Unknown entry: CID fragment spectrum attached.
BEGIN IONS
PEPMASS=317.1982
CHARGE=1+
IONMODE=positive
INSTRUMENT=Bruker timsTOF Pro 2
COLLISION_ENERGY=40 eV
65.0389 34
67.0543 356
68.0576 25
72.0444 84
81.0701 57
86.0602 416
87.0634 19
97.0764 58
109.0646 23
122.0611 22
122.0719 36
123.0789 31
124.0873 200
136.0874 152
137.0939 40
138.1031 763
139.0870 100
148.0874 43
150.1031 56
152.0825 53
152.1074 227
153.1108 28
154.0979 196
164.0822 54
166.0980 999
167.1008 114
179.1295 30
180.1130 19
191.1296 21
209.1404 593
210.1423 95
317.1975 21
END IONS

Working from [M+H]+: M = 317.1982 - 1.0073 = 316.1909 Da.
Elemental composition C17H24N4O2 (+3.2 ppm, RDBE 8), picked from 19 formulas within 10 ppm.
Main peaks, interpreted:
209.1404 C10H17N4O+, loss of C7H8O
166.0980 C8H12N3O+, loss of C9H13NO
152.1074 C9H14NO+, loss of C8H11N3O
138.1031 C7H12N3+, loss of C10H13NO2
124.0873 C6H10N3+, loss of C11H15NO2
86.0602 C4H8NO+, loss of C13H17N3O
67.0543 C5H7+, loss of C12H18N4O2
Fragment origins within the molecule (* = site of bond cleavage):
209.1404 *N1CCOC(c2ccnc(N(C)C)n2)C1
138.1031 *C(*)c1ccnc(N(C)C)n1
124.0873 *c1ccnc(N(C)C)n1
86.0602 *C1CN(*)CCO1
The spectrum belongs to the C17H24N4O2 compound CN(C)c1nccc(C2CN(C(=O)CC3C=CCC3)CCO2)n1.
